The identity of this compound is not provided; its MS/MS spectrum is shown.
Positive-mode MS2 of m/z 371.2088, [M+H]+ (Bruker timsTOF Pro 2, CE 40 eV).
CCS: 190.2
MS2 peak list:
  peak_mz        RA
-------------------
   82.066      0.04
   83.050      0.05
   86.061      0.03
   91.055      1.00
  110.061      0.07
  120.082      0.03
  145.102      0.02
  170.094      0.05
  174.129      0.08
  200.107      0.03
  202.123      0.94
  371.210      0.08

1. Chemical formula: C20H26N4O3
2. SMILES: Cc1nc(C2CN(C(=O)C3CN(Cc4ccccc4)CC3C)CCO2)no1
